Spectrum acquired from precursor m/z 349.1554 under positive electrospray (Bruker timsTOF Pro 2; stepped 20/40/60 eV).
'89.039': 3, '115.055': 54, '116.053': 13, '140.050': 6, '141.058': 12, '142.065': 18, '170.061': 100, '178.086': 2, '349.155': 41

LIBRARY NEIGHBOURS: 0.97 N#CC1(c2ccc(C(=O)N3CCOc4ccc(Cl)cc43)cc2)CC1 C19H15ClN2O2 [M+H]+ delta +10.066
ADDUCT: [M+H]+
FORMULA: C21H20N2O3
FRAGMENTS: 170.061 C11H8NO+, 142.065 C10H8N+, 115.055 C9H7+
SMILES: COc1ccc2c(c1)N(C(=O)c1ccc(C3(C#N)CC3)cc1)CC(C)O2
